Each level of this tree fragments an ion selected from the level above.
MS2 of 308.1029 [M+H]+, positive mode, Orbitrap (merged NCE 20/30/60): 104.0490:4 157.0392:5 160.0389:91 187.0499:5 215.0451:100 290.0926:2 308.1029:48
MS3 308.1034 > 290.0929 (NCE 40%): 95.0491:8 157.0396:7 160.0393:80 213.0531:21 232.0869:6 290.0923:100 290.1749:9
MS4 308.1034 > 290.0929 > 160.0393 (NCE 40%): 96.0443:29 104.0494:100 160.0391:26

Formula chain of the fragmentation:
C17H14N3O3+ -(H2O)-> C17H12N3O2+
{"formula": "C17H13N3O3", "class": "Anilides", "smiles": "Nc1nc2cc3c(cc2cc1C(=O)Nc1ccccc1)OCO3"}
